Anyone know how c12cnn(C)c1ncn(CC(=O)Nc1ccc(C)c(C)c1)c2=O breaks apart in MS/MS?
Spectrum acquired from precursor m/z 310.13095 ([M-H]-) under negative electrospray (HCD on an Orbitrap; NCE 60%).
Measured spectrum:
m/z 41.99798   3%, 79.02949   7%, 106.04031   3%, 108.05602   3%, 149.04597   100%, 163.06160   8%.
